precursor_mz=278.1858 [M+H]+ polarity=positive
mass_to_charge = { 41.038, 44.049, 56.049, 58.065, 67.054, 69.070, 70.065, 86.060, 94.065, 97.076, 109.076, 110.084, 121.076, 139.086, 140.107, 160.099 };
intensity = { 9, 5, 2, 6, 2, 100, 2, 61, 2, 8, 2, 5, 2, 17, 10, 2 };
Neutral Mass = 277.1790
Candidate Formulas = C10H24ClN7 (+1.3 ppm), C15H23N3O2 (-1.8 ppm), C8H20FN9O (+3.7 ppm), C8H23N9S (-4.3 ppm)
Formula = C15H23N3O2
Groups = amide, morpholine, pyrazole
Smiles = Cc1n[nH]c(C)c1C1COCCN1C(=O)C1CCCC1
Instrument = Orbitrap ID-X
Collision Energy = 60% (normalized)
